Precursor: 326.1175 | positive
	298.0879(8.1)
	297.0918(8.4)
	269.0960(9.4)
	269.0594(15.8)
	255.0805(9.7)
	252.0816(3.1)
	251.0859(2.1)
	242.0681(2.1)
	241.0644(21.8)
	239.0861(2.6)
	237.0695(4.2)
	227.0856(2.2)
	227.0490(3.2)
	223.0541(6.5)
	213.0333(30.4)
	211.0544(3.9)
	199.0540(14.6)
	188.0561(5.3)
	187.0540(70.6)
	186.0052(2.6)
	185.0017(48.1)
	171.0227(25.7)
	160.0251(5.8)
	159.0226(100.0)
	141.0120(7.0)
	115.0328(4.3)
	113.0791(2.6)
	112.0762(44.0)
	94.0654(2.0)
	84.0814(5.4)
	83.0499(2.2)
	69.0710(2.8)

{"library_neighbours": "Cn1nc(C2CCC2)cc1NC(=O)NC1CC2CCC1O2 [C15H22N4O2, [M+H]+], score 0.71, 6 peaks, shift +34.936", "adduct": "[M+H]+", "candidate_formulas": "C14H19N3O4S (+1.8 ppm), C17H18F3NS (-3.0 ppm), C19H16FNO3 (-3.7 ppm), C8H19ClF3N5O3 (-8.1 ppm); 55 CHNOPSFCl formulas within 10 ppm", "formula": "C14H19N3O4S", "fragments": "269.0594 C11H13N2O4S+, 241.0644 C10H13N2O3S+, 213.0333 C8H9N2O3S+, 199.0540 C8H11N2O2S+, 187.0540 C7H11N2O2S+, 185.0017 C6H5N2O3S+, 159.0226 C5H7N2O2S+, 112.0762 C6H10NO+", "smiles": "C1CC(=O)NCC1(C)C(=O)Nc1nc(C)c(C(=O)OCC)s1", "instrument": "Bruker timsTOF Pro 2", "collision_energy": "40 eV", "ccs": "179.6"}
